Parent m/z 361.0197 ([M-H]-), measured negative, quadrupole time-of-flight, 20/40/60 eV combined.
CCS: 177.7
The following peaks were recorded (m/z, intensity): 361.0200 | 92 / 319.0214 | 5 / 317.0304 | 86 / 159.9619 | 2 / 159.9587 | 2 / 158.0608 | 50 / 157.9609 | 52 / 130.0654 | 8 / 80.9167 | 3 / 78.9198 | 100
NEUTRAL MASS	362.0266
PRECURSOR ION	C16H14BrN2O3-
FRAGMENTS	317.0304 C15H14BrN2O-, 157.9609 C5H5BrN-, 78.9198 Br-
NEUTRAL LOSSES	CO2 (carbon dioxide) to 317.0304
DIAGNOSTIC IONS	78.9198 = bromide
FORMULA	C16H15BrN2O3
RDBE	10
GROUPS	carboxylic acid, amide, benzene ring, aryl bromide
SMILES	Cn1cc(Br)cc1C(=O)N1Cc2ccccc2CC1C(=O)O
